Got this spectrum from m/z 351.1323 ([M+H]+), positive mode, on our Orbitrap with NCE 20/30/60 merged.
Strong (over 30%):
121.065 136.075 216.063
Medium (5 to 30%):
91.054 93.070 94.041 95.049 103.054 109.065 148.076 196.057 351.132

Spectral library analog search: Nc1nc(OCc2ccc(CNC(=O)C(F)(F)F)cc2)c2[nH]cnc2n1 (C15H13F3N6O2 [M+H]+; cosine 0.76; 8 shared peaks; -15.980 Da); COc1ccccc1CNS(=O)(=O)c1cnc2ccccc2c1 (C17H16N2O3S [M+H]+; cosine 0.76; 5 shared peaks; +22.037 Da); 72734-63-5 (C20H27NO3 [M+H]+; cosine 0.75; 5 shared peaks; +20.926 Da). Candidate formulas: C9H20F2N4O8 (+0.3 ppm), C10H19ClF4N6O (+1.5 ppm), C18H17F3N2O2 (+2.3 ppm), C23H20ClF (+3.6 ppm); 47 CHNOPSFCl formulas within 5 ppm. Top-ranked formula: C18H17F3N2O2. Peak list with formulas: 216.063 C10H9F3NO+; 136.075 C8H10NO+; 109.065 C7H9O+; 95.049 C6H7O+; 91.054 C7H7+. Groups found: amide, methoxy, benzene ring, trifluoromethyl. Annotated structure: COc1cccc(C=NN(C(=O)C(F)(F)F)c2ccc(C)cc2C)c1.
